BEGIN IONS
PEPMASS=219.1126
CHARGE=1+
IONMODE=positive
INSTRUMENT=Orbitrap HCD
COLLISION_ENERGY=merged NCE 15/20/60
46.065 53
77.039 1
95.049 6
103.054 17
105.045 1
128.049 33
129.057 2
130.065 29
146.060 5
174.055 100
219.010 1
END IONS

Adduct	[M+H]+
Neutral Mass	218.1055
Formula	C12H14N2O2
Fragments	174.055 C10H8NO2+; 146.060 C9H8NO+; 130.065 C9H8N+; 128.049 C9H6N+; 46.065 C2H8N+
Diagnostic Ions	130.065 = indolylmethyl (quinolinium)
Rdbe	7
Smiles	CN(C)Cc1c[nH]c2cc(C(=O)O)ccc12
Name	3-[(dimethylamino)methyl]-1H-indole-6-carboxylic acid
